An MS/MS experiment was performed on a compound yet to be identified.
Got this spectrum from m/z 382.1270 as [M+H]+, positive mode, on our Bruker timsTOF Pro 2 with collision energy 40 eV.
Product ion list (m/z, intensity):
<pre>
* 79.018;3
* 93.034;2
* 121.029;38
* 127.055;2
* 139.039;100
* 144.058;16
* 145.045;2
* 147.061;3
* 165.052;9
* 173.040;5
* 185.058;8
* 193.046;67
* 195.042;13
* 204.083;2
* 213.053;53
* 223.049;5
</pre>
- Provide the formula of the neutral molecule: C19H18F3NO4
- Structure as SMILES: Cc1oc(CN(C)C(=O)C2CC2c2ccccc2C(F)(F)F)cc1C(=O)O
